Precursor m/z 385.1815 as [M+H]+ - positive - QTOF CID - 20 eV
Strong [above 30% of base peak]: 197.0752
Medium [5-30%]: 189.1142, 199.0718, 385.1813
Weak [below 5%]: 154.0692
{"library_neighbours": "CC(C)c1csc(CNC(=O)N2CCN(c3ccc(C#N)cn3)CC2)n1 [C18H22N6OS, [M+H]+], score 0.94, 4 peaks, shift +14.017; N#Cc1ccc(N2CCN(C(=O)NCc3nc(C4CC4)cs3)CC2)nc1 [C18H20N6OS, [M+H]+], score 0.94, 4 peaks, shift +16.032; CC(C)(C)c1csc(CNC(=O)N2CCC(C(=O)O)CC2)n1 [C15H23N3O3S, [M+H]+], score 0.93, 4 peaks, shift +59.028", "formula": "C19H24N6OS", "groups": "nitrile, urea, pyridine, piperazine, thiazole", "smiles": "c1(CNC(=O)N2CCN(c3ccc(C#N)cn3)CC2)nc(C(C)(C)C)cs1"}
